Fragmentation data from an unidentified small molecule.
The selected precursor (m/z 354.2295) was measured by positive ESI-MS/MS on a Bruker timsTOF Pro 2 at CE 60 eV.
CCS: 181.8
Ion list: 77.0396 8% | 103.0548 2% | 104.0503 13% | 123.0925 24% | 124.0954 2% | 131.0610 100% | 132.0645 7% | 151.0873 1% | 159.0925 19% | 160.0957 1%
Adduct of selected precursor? [M+H]+. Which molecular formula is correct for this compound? C20H27N5O. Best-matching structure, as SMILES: CCn1nc(CNC2CCOC2c2c(C)nn(C)c2C)c2ccccc21.
